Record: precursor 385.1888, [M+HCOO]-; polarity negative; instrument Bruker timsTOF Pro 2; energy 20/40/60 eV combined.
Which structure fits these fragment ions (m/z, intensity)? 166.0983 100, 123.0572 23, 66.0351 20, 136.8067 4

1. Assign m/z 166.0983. C8H12N3O-
2. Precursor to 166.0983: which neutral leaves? C12H13NO3
3. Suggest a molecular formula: C19H24N4O2
4. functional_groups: urea, benzene ring, morpholine, pyrazole
5. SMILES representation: Cn1nccc1C1CN(C(=O)NCC2CC2c2ccccc2)CCO1
6. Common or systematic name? 2-(1-methyl-1H-pyrazol-5-yl)-N-{[(1S,2S)-2-phenylcyclopropyl]methyl}morpholine-4-carboxamide
